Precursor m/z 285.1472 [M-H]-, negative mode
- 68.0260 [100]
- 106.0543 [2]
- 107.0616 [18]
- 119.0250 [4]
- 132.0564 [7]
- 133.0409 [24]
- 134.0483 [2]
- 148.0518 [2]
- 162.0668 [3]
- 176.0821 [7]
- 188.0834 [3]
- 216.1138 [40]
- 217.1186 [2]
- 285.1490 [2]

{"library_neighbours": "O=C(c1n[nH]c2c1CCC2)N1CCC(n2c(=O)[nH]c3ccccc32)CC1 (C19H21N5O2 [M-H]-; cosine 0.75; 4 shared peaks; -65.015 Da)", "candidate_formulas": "C14H18N6O (+0.9 ppm), C19H20F2 (+4.1 ppm), C11H24F2N2O2S (+6.4 ppm), C18H22O3 (-8.5 ppm); 19 CHNOPSFCl formulas within 10 ppm", "formula": "C14H18N6O", "fragments": "216.1138 C12H14N3O-, 176.0821 C9H10N3O-, 162.0668 C8H8N3O-, 133.0409 C7H5N2O-, 132.0564 C7H6N3-, 119.0250 C6H3N2O-, 107.0616 C6H7N2-, 68.0260 C2H2N3-", "smiles": "O=C(c1c[nH]nc1C1CC1)N1CCCC1Cn1ccnn1", "name": "1-{[(2S)-1-(3-cyclopropyl-1H-pyrazole-4-carbonyl)pyrrolidin-2-yl]methyl}-1H-1,2,3-triazole", "instrument": "Bruker timsTOF Pro 2", "collision_energy": "40 eV", "ccs": "169.5"}
